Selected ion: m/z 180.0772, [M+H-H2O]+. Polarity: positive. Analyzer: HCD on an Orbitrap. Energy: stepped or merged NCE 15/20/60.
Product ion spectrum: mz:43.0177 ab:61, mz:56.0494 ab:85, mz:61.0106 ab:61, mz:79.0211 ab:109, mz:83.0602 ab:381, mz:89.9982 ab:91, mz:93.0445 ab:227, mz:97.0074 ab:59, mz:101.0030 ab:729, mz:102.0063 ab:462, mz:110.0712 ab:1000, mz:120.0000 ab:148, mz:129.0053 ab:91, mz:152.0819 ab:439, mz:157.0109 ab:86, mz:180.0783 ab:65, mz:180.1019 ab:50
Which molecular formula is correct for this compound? C8H11N3O3
What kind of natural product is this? Amino acids and Peptides / Small peptides
Functional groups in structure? carboxylic acid; amide; imidazole
What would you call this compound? N-Acetyl-L-histidine
Predicted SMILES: CC(=O)NC(Cc1cnc[nH]1)C(=O)O
